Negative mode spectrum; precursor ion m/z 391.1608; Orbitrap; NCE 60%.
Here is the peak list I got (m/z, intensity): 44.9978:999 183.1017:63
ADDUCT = [M+HCOO]-
FORMULA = C16H26O8
FRAGMENTS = 44.9978 CHO2-
CLASS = Prenol lipids / Terpene glycosides
NP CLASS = Terpenoids; Monoterpenoids
NAME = [(2S,3R,4S,5S,6R)-3,4,5-trihydroxy-6-(hydroxymethyl)oxan-2-yl] (2E,6E)-8-hydroxy-2,6-dimethylocta-2,6-dienoate
SMILES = CC(=CCO)CCC=C(C)C(=O)OC1OC(CO)C(O)C(O)C1O
